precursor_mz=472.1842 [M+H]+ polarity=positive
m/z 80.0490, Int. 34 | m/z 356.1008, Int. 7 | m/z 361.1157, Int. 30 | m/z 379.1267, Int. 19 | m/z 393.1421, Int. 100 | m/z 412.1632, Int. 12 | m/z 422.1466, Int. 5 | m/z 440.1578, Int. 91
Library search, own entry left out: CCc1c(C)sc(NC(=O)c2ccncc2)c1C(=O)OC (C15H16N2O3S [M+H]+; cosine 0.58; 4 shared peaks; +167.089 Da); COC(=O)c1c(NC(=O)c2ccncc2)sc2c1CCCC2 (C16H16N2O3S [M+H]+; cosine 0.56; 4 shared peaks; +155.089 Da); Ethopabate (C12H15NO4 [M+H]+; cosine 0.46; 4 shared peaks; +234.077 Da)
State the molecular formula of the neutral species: C25H24F3N3O3
Fragmentation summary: 440.1578 C24H21F3N3O2+; 393.1421 C20H20F3N2O3+; 379.1267 C19H18F3N2O3+; 361.1157 C19H16F3N2O2+; 80.0490 C5H6N+
What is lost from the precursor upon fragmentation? CH4O (methanol) to 440.1578
Name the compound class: Phenylquinolines
Resolved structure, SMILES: COC(=O)C1=C(N)N(c2cccc(C(F)(F)F)c2)C2=C(C(=O)CC(C)(C)C2)C1c1cccnc1
Instrument: Orbitrap ID-X
CE: NCE 45%
